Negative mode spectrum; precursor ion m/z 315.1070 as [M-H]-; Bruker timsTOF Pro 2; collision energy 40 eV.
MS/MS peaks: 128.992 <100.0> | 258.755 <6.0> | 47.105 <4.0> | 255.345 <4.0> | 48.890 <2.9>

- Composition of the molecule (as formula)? C13H15F3N4O2
- Structural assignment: Cc1nn(C)c2ncc(C(=O)NCC(C)(O)C(F)(F)F)cc12
